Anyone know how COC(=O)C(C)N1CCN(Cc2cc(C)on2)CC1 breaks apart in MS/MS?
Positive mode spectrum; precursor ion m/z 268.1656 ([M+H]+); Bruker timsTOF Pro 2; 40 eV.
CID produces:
strong (>30%): 98.084 [C5H10N2+]
medium (5-30%): 83.060 [C4H7N2+] 97.076 [C5H9N2+] 112.100 [C6H12N2+] 125.108 [C7H13N2+]
weak (<5%): 70.065 [C4H8N+] 82.065 [C5H8N+] 111.092 [C6H11N2+] 157.134 [C8H17N2O+] 185.128 [C9H17N2O2+]
CCS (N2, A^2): 160.2
